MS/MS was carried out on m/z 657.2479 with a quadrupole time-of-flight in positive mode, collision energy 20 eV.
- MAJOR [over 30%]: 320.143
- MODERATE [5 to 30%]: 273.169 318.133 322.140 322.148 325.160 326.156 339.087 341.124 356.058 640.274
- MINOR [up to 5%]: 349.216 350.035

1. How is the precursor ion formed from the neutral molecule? [2M+Na]+
2. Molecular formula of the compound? C15H16FN5O2
